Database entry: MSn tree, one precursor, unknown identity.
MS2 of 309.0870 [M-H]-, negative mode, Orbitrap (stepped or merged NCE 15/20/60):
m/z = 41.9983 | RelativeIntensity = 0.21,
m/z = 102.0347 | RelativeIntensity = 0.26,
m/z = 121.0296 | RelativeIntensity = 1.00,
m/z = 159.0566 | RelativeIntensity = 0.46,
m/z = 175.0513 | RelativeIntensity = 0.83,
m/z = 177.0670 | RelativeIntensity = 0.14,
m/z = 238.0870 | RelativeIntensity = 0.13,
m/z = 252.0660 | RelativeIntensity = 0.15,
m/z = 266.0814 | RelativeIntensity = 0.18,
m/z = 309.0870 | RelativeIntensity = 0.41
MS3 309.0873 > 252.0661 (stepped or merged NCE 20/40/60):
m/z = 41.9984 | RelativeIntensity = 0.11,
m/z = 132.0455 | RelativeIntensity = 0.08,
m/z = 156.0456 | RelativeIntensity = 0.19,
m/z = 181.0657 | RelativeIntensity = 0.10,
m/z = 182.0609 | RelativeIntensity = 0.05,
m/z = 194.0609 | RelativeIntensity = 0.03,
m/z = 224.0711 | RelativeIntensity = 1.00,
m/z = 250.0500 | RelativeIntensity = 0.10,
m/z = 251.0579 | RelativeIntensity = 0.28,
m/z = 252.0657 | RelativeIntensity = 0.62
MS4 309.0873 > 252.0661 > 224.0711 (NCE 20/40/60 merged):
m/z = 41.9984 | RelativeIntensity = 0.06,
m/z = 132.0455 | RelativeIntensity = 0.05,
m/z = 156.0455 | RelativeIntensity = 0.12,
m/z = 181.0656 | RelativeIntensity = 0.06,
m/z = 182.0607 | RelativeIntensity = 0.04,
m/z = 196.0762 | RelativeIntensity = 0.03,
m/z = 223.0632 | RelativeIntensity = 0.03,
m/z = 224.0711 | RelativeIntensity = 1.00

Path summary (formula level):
C17H13N2O4- -(C2H3NO)-> C15H10NO3- -(CO)-> C14H10NO2-
{"formula": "C17H14N2O4", "np_class": "Alkaloids; Anthranilic acid alkaloids; Benzodiazepine alkaloids", "smiles": "CN1C(=O)c2ccccc2NC(=O)C12OC2c1cccc(O)c1", "name": "(-)-Cyclopenol"}
